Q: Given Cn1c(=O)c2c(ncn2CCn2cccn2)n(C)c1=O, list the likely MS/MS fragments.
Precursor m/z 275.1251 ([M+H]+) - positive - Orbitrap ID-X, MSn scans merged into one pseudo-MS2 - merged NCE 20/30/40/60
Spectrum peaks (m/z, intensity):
HIGH (above 30% of base peak):
207.088 [C9H11N4O2+]
MID (5-30%):
69.045 [C3H5N2+]; 95.060 [C5H7N2+]; 120.056; 122.071; 134.071; 150.066; 163.098 [C8H11N4+]; 275.125 [C12H15N6O2+]
LOW (below 5%):
54.034; 68.049; 136.087
